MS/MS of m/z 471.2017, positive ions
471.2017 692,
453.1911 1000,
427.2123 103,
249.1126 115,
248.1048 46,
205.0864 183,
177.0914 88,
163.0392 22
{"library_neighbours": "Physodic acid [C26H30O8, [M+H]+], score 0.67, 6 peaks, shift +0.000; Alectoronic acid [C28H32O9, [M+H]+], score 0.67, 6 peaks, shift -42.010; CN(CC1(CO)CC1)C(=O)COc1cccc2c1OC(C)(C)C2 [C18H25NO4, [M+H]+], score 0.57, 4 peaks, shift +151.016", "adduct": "[M+H]+", "candidate_formulas": "C26H30O8 (+0.8 ppm), C28H27FN4S (+0.8 ppm), C21H31ClF4N2O3 (-3.2 ppm), C23H22N10O2 (+3.6 ppm); 126 CHNOPSFCl formulas within 5 ppm", "formula": "C26H30O8", "smiles": "CCCCCc1cc2cc(O)cc(Oc3c(O)cc(O)c(C(=O)O)c3CCCCC)c2c(=O)o1", "instrument": "Orbitrap ID-X", "collision_energy": "NCE 20"}
